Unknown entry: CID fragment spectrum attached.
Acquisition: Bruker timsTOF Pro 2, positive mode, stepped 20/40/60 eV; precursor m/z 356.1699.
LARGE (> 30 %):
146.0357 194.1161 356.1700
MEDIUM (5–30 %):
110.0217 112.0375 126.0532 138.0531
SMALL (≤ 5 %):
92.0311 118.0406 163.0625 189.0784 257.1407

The [M+H]+ assignment implies a neutral mass of 356.1699 - 1.0073 = 355.1626 Da.
Candidates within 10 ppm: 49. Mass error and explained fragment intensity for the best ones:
C13H21F4N5O2 -1.4 ppm, 100%
C16H20F3N5O +1.8 ppm, 100%
C12H22N9O2P -2.2 ppm, 100%
C18H21N5O3 -5.1 ppm, 100%
C13H21N7O5 +6.2 ppm, 100%
Tie-break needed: C16H20F3N5O = C18H21N5O3 on fragment coverage. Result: C16H20F3N5O (+1.8 ppm, RDBE 8).
Fragment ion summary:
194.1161 C9H15F3N+, loss of C7H6N4O
146.0357 C7H4N3O+, loss of C9H17F3N2
138.0531 C5H7F3N+, loss of C11H14N4O
126.0532 C4H7F3N+, loss of C12H14N4O
112.0375 C3H5F3N+, loss of C13H16N4O
Taken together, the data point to N-{1-[1-(2,2,2-trifluoroethyl)piperidin-4-yl]ethyl}pyrazolo[1,5-a]pyrimidine-2-carboxamide (C16H20F3N5O; FC(F)(F)CN1CCC(C(C)NC(=O)c2cc3ncccn3n2)CC1).
